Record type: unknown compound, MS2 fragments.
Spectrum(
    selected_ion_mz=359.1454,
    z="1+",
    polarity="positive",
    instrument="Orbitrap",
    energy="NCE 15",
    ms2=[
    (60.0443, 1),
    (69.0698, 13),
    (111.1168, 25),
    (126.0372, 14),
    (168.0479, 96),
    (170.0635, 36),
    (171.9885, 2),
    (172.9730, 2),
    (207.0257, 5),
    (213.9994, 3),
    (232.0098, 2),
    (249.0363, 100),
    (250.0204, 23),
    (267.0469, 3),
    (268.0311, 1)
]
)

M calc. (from [M+H]+): 359.1454 - 1.0073 = 358.1381 Da
Mass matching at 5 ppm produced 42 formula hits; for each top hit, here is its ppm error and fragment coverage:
C16H26N2O3S2 -1.0 ppm, 92%
C14H20F2N6OS -1.7 ppm, 90%
C16H24ClFN4S -3.6 ppm, 88%
For C16H26N2O3S2, m/z 171.9885 corresponds to C6H6NOS2+; C14H20F2N6OS offers no such fragment.
The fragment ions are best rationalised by C16H26N2O3S2 (delta -1.0 ppm, RDBE 5).
Fragment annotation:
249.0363 C8H13N2O3S2+, loss of C8H14
170.0635 C8H12NOS+, loss of C8H15NO2S
168.0479 C8H10NOS+, loss of C8H17NO2S
126.0372 C6H8NS+, loss of C10H19NO3S
111.1168 C8H15+, loss of C8H12N2O3S2
Substructure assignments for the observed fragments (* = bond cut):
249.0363 *NS(=O)(=O)c1ccc(CCNC(C)=O)s1
170.0635 *c1ccc(CCNC(C)=O)s1
168.0479 *c1ccc(CCNC(C)=O)s1
126.0372 *NCCc1ccc(*)s1
Best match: CC(=O)NCCc1ccc(S(=O)(=O)NC2CCCCCCC2)s1 [C16H26N2O3S2]
